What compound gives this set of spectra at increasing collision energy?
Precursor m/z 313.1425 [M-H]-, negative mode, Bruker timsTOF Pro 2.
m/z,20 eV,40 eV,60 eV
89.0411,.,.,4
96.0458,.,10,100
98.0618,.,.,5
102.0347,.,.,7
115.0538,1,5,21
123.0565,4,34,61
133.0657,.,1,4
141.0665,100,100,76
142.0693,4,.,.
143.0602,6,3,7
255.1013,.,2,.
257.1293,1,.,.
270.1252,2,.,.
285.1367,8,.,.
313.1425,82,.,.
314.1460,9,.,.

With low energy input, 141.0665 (C6H9N2O2-) is the prominent product ion; with high energy input, 96.0458 (C5H6NO-) is.
{"formula": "C15H18N6O2", "smiles": "CC(NC(=O)C1CCCC(=O)N1)c1ccc(-c2nn[nH]n2)cc1"}
